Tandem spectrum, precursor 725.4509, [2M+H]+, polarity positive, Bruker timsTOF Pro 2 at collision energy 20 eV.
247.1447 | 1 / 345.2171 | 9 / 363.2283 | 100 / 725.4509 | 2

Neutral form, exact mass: 362.2206. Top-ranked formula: C20H30N2O4. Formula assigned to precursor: C40H61N4O8+. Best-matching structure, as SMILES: CC(C)Cc1cc(C(=O)N2CCCC2C2COCCC2(C)O)cc(O)n1.
